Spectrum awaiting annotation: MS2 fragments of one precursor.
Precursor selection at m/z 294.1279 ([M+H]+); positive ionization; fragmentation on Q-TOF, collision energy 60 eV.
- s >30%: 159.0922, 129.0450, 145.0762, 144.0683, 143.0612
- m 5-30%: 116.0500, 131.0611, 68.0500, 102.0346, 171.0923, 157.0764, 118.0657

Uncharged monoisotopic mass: 293.1198
Give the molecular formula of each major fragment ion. 159.0922 C10H11N2+, 145.0762 C9H9N2+, 129.0450 C8H5N2+
Peak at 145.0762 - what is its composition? C9H9N2+
Formula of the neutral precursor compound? C14H19N3O2S
How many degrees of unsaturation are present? 7
What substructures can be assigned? aniline nitrogen, nitrile, sulfonamide, benzene ring
2D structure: CCS(=O)(=O)N1CCCN(c2ccc(C#N)cc2)CC1
